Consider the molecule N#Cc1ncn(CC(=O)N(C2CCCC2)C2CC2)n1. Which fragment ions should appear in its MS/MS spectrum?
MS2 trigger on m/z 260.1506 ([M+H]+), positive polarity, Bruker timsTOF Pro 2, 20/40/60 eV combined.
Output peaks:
m/e & Relative \\
70.066 & 5 \\
79.055 & 3 \\
82.065 & 2 \\
96.081 & 2 \\
98.061 & 36 \\
124.113 & 75 \\
138.128 & 12 \\
166.124 & 5 \\
174.078 & 5 \\
192.089 & 13 \\
260.152 & 100 \\
CCS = 168.7
